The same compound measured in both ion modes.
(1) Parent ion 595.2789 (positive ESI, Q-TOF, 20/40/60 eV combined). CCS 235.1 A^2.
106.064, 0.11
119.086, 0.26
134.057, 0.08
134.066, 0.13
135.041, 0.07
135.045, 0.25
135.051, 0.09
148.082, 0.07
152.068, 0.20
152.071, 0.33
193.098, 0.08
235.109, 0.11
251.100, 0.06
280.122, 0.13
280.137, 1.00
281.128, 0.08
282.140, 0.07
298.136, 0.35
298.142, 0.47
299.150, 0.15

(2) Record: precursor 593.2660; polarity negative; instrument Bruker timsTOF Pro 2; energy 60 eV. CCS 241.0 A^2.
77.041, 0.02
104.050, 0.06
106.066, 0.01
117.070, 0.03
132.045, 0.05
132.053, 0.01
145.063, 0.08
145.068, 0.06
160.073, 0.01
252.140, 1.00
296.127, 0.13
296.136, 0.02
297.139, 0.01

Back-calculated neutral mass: 297.1358 from 595.2789 as [2M+H]+; 297.1366 from 593.2660 as [2M-H]-.
1. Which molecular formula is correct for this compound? C18H19NO3
2. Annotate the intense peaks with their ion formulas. from the [2M+H]+ precursor, 280.137 C18H18NO2+, 152.071 C8H10NO2+, 135.045 C8H7O2+, 119.086 C9H11+, 106.064 C7H8N+
3. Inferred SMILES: Cc1cccc(CCC(=O)NCc2cccc(C(=O)O)c2)c1
